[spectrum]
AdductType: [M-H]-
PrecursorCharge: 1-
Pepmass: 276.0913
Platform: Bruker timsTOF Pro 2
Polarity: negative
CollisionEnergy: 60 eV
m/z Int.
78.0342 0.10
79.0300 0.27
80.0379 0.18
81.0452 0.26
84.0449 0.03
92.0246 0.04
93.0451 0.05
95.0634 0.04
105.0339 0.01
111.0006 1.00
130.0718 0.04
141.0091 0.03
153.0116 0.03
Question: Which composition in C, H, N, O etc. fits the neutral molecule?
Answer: C14H16ClN3O
Question: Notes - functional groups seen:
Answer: tertiary amine; benzene ring; morpholine; imidazole; aryl chloride
Question: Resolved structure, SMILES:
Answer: Clc1ccc(C2CN(Cc3c[nH]cn3)CCO2)cc1
